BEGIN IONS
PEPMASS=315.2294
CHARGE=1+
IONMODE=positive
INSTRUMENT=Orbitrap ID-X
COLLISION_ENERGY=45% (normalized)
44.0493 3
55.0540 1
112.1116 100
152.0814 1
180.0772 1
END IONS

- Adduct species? [M+H]+
- Neutral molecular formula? C17H26N6
- Main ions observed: 112.1116 C7H14N+
- Resolved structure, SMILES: Cc1cc(N2CCCC2)n2nc(CN3CCCCC3C)nc2n1
- Substance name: 2-METHYL-1-{[5-METHYL-7-(PYRROLIDIN-1-YL)-[1,2,4]TRIAZOLO[1,5-A]PYRIMIDIN-2-YL]METHYL}PIPERIDINE
